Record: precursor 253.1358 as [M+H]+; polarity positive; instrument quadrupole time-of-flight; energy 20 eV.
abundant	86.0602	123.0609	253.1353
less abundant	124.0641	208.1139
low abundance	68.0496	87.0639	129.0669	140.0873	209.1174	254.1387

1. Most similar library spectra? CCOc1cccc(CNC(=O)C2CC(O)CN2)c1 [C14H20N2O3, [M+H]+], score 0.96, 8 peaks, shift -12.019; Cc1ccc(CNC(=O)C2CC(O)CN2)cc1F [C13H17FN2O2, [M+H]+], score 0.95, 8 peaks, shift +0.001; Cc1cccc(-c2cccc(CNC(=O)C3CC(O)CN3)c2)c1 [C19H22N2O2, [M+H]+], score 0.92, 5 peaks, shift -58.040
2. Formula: C13H17FN2O2
3. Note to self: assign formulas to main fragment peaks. 208.1139 C12H15FNO+, 123.0609 C8H8F+, 86.0602 C4H8NO+
4. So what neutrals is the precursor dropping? CH3NO (formamide (or NH3 + CO)) to 208.1139
5. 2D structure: Cc1cc(CNC(=O)C2CC(O)CN2)ccc1F
